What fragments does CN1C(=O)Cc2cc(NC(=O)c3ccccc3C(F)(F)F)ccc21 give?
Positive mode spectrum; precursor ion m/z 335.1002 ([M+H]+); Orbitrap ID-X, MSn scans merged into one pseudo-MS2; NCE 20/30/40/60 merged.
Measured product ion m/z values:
"91.0541","45"|"117.0572","25"|"118.0650","16"|
"130.0286","4"|"145.0259","4"|"146.0599","24"|
"164.0705","25"|"173.0208","10"|"267.0928","3"|
"295.0877","100"|"315.0937","55"|"335.0997","75"
